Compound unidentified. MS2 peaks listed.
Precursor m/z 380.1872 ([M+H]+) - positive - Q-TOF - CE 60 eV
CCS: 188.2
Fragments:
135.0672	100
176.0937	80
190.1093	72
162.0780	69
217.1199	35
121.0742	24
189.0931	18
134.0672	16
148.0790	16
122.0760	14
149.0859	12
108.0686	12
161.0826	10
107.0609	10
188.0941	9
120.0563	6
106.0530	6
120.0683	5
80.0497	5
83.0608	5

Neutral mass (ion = [M+H]+): 380.1872 - 1.0073 = 379.1799 Da.
Elemental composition C16H25N7O2S (+2.3 ppm, RDBE 8), picked from 66 formulas within 10 ppm.
MS2 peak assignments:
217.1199 C10H13N6+, loss of C6H13NO2S
190.1093 C9H12N5+, loss of C7H14N2O2S
176.0937 C8H10N5+, loss of C8H16N2O2S
162.0780 C7H8N5+, loss of C9H18N2O2S
135.0672 C6H7N4+, loss of C10H19N3O2S
Substructure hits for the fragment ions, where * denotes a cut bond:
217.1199 *N1CCN(c2ccc3nnc(C)n3n2)CC1
135.0672 *c1ccc2nnc(C)n2n1
So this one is 1-{3-methyl-[1,2,4]triazolo[4,3-b]pyridazin-6-yl}-4-[(3-methylpiperidin-1-yl)sulfonyl]piperazine, C16H25N7O2S, with SMILES Cc1nnc2ccc(N3CCN(S(=O)(=O)N4CCCC(C)C4)CC3)nn12.
The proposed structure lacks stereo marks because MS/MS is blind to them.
